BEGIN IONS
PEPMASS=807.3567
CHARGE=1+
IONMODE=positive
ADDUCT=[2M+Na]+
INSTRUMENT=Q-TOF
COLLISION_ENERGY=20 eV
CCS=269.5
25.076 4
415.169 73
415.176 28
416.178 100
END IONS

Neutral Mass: 392.1824
Formula: C20H23F3N4O
